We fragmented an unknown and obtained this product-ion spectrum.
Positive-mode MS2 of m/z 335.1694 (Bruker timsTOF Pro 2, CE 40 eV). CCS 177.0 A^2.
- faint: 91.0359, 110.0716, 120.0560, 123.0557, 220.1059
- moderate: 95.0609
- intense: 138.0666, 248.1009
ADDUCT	[M+H]+
FORMULA	C14H21F3N4O2
SMILES	Cn1cc(CN2CCC(O)C2)c(C(=O)NC(C)(C)C(F)(F)F)n1
